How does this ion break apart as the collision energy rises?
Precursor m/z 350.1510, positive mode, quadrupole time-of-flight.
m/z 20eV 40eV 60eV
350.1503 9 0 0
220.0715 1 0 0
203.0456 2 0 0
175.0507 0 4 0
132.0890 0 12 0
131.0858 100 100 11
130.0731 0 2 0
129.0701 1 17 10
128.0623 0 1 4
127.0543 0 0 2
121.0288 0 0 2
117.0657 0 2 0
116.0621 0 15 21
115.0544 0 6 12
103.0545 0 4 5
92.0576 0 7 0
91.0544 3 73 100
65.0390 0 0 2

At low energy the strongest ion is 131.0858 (C10H11+), but at high energy 91.0544 (C7H7+) outgrows it.
Adduct: [M+H]+
Fragments: 131.0858 C10H11+, 129.0701 C10H9+, 116.0621 C9H8+, 115.0544 C9H7+, 91.0544 C7H7+
Formula: C20H19N3O3
Smiles: c1(C(NC(=O)COc2ccccc2-c2nnco2)C2CC2)ccccc1
Name: N-[cyclopropyl(phenyl)methyl]-2-[2-(1,3,4-oxadiazol-2-yl)phenoxy]acetamide
